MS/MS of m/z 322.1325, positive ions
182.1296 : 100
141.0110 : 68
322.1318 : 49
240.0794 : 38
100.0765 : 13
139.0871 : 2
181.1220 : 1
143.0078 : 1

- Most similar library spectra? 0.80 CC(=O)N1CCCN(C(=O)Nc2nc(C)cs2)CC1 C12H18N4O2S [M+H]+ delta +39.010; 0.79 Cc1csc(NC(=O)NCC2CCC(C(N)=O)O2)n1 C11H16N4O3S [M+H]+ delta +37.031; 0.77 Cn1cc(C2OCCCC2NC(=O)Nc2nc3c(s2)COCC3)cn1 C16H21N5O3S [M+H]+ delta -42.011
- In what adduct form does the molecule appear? [M+H]+
- Monoisotopic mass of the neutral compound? 321.1244
- Candidate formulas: C13H21ClFN3O3 (-1.0 ppm), C16H20ClN3O2 (+2.6 ppm), C22H15N3 (-4.3 ppm), C11H20FN5O3S (-5.8 ppm), C11H17F6N3O (-7.3 ppm); 45 CHNOPSFCl formulas within 10 ppm
- What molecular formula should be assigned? C16H20ClN3O2
- Give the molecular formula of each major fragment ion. 240.0794 C12H15ClNO2+; 182.1296 C9H16N3O+; 141.0110 C7H6ClO+; 100.0765 C5H10NO+
- Diagnostic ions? 100.0765 = methylene-morpholinium
- Annotated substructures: phenol; tertiary amine; benzene ring; morpholine; pyrazole; aryl chloride
- SMILES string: Cn1cc(C2(C)CN(Cc3ccc(O)c(Cl)c3)CCO2)cn1
- Instrument: Bruker timsTOF Pro 2
- Energy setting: 20 eV
- Collision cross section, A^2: 174.6
